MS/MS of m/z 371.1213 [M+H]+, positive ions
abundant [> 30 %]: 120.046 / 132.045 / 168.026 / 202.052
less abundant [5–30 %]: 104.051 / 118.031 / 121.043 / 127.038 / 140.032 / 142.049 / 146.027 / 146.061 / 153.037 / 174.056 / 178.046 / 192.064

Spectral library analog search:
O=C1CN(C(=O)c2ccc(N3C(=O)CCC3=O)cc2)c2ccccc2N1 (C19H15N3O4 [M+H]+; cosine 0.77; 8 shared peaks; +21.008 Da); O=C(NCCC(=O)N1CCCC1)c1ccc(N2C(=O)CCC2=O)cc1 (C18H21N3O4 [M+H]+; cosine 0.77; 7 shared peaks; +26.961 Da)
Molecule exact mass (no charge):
370.1129
Formulas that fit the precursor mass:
C20H16F2N2O3 (+3.0 ppm), C10H22F4N4O2S2 (+5.4 ppm), C15H16F6N2O2 (+6.6 ppm), C18H24FO3PS (-7.4 ppm), C12H15F5N6O2 (-9.8 ppm); 123 CHNOPSFCl formulas within 10 ppm
Top-ranked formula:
C20H16F2N2O3
Q: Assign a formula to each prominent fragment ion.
202.052 C11H8NO3+; 168.026 C8H4F2NO+; 140.032 C7H4F2N+
Predicted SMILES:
O=C(c1ccc(N2C(=O)CCC2=O)cc1)N1CCCc2cc(F)cc(F)c21
State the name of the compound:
1-[4-(6,8-difluoro-1,2,3,4-tetrahydroquinoline-1-carbonyl)phenyl]pyrrolidine-2,5-dione
MS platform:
Bruker timsTOF Pro 2
CE:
60 eV
CCS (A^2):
184.8
